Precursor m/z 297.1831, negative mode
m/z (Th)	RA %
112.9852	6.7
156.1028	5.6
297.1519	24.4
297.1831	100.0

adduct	[M-H]-
neutral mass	298.1893
formula	C15H26N2O4
fragments	156.1028 C8H14NO2-
smiles	CC(C)(C)C(=O)NCC(=O)N1CCC(CCC(=O)O)CC1
instrument	Orbitrap ID-X
collision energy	20% (normalized)
